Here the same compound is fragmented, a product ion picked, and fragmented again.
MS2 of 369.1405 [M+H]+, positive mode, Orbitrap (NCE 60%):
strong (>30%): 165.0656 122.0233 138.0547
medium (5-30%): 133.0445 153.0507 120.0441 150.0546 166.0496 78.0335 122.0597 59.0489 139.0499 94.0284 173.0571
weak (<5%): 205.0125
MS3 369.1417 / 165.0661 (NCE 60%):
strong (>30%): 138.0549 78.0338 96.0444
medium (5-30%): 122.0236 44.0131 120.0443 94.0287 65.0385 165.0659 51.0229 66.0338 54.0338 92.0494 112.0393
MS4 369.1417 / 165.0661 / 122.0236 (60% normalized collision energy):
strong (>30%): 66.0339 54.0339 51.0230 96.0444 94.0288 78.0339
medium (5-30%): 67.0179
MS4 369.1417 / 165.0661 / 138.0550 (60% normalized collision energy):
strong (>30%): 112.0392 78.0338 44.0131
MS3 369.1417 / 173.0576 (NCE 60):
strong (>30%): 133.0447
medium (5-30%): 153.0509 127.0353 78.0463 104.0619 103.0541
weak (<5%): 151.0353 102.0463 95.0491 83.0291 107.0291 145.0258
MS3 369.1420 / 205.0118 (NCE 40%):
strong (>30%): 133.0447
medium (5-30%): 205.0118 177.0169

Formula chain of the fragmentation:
C18H20F3N2O3+, minus C10H11F3O gives C8H9N2O2+, minus C2H5N gives C6H4NO2+
C18H20F3N2O3+, minus C10H11F3O gives C8H9N2O2+, minus CHN gives C7H8NO2+
C18H20F3N2O3+, minus C9H12N2O3 gives C9H8F3+
1. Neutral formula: C18H19F3N2O3
2. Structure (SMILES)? c1(C(=O)NC(C)c2cccc(C(F)(F)F)c2)ccc(=O)n(CCOC)c1
